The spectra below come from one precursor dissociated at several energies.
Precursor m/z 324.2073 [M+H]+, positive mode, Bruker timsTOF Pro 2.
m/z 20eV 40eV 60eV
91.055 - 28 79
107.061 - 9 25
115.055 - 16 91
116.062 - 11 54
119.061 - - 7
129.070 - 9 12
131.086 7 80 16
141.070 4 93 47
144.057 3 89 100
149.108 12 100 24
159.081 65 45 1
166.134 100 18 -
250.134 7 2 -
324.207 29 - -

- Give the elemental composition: C20H25N3O
- Canonical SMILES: CC1C(C(=O)NC(c2ncccn2)C(C)(C)C)C1c1ccccc1
